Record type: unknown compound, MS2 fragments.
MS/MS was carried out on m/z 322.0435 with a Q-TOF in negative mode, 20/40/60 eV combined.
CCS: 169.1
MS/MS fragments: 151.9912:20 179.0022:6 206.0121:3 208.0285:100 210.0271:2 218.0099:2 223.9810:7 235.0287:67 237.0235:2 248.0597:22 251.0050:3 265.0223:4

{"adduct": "[M-H]-", "neutral_mass": "323.0495", "precursor_ion": "C14H13ClN3O2S-", "formula": "C14H14ClN3O2S", "rdbe": "9", "smiles": "C=CCn1c(SCC(=O)NC)nc2ccc(Cl)cc2c1=O"}
